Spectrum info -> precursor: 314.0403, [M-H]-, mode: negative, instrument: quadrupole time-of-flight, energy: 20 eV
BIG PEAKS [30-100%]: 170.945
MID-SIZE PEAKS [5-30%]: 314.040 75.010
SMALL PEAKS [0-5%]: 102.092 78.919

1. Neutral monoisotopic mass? 315.0470
2. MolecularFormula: C13H18BrNO3
3. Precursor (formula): C13H17BrNO3-
4. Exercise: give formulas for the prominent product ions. 170.945 C6H4BrO-
5. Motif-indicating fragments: 78.919 = bromide
6. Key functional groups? amide, alcohol, benzene ring, aryl bromide
7. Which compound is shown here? 2-(4-bromophenoxy)-N-(1-hydroxy-2-methylbutan-2-yl)acetamide
8. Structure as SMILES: CCC(C)(CO)NC(=O)COc1ccc(Br)cc1
